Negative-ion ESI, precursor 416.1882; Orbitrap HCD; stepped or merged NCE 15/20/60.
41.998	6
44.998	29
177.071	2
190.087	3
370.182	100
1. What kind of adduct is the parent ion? [M+HCOO]-
2. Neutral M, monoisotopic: 371.1897
3. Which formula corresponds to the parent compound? C22H26FNO3
4. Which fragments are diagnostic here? 41.998 = cyanate
5. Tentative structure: Cc1cc(C)cc(C(O)CNC(=O)C2(c3ccc(F)cc3)CCOCC2)c1
6. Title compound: N-[2-(3,5-dimethylphenyl)-2-hydroxyethyl]-4-(4-fluorophenyl)oxane-4-carboxamide
